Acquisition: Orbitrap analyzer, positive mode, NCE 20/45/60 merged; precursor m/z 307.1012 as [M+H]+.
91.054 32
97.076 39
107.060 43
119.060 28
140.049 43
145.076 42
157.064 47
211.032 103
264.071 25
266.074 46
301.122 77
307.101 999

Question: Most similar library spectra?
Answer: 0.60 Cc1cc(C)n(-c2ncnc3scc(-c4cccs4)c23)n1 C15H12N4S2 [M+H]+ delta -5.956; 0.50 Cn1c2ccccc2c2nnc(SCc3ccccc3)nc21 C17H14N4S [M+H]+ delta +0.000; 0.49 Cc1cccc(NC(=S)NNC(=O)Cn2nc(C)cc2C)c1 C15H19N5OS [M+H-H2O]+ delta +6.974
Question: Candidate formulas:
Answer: C17H14N4S (0.0 ppm), C18H20Cl2 (-0.9 ppm), C15H16FN2O2P (+1.9 ppm), C7H20FN4O4PS (+4.0 ppm), C14H21ClFO2P (-4.1 ppm); 25 CHNOPSFCl formulas within 5 ppm
Question: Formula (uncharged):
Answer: C17H14N4S
Question: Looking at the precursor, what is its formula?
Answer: C17H15N4S+
Question: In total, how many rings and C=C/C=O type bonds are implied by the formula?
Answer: 13
Question: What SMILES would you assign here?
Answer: c12ncnc(-n3nc(C)cc3C)c1cc(-c1ccccc1)s2
